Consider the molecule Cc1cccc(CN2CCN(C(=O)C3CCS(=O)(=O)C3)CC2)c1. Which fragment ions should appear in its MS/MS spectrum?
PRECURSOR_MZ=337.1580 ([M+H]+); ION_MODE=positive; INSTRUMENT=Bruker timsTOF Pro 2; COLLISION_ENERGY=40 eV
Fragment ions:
+++ above 30% of base peak: [105.070 [C8H9+]]
++ 5-30%: [77.039 [C6H5+]; 79.054 [C6H7+]]
+ below 5%: [103.054 [C8H7+]]
Collision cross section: 172.3
